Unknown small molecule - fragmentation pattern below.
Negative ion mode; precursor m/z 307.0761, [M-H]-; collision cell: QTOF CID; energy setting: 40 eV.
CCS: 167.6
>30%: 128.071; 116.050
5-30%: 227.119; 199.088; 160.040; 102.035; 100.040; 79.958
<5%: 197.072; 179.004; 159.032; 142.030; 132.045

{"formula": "C14H16N2O4S", "smiles": "N#Cc1cccc(CS(=O)(=O)N(CC(=O)O)C2CCC2)c1"}
